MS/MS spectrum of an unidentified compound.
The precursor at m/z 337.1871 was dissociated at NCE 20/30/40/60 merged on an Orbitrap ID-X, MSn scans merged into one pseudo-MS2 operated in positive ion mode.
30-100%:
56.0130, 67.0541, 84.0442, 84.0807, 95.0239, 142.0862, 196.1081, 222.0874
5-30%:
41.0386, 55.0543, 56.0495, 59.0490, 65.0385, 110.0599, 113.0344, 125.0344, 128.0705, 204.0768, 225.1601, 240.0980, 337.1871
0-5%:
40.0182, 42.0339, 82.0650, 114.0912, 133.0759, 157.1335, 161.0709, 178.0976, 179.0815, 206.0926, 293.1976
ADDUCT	[M+H]+
FORMULA	C16H24N4O4
SMILES	CC1CN(C(=O)N2CCC(n3ccc(C(=O)O)n3)CC2)CC(C)O1
